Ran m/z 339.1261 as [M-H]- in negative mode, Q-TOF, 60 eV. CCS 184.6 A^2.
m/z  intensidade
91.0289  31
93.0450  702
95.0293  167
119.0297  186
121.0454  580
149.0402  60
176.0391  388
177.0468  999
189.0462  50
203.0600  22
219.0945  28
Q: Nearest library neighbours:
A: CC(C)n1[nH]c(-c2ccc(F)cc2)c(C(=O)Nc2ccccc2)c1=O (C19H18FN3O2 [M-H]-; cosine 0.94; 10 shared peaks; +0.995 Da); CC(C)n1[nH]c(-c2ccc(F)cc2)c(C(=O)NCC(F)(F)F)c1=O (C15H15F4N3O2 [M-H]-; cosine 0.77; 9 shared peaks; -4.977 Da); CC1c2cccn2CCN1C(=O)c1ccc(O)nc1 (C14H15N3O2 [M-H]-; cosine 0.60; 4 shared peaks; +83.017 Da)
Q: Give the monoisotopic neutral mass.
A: 340.1336
Q: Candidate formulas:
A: C18H17FN4O2 (-0.5 ppm), C18H20N4OS (-7.1 ppm), C10H22ClFN8S (-7.9 ppm), C13H23ClF2N4S (+9.9 ppm); 58 CHNOPSFCl formulas within 10 ppm
Q: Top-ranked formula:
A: C18H17FN4O2
Q: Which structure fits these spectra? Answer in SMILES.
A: c1cccnc1NC(=O)c1c(-c2ccc(F)cc2)[nH]n(C(C)C)c1=O
